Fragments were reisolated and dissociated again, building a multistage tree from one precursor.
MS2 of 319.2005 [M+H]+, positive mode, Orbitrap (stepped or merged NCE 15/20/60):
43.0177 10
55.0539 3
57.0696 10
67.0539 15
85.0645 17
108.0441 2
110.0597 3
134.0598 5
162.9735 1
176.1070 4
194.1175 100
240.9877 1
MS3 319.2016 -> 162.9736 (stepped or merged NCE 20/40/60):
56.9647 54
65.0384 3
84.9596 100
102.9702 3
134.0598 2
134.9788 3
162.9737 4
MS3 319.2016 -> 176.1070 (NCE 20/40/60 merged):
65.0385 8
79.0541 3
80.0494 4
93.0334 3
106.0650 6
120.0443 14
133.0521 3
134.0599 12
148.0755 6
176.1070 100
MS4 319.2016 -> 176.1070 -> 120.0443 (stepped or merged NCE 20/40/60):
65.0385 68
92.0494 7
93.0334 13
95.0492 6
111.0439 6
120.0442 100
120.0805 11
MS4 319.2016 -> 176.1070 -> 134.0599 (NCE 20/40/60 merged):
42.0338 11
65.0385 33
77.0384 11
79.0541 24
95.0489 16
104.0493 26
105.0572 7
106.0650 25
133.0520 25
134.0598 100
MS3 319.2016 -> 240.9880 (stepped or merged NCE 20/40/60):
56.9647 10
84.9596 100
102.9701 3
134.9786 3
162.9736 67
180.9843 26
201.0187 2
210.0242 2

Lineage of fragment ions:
C18H27N2O3+ -(C7H13NO2)-> C11H14NO+ -(C4H8)-> C7H6NO+
C18H27N2O3+ -(C7H13NO2)-> C11H14NO+ -(C3H6)-> C8H8NO+
Proposed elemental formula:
C18H26N2O3
In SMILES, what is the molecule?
O=C(Nc1ccccc1OCC1CCCO1)NC1CCCCC1
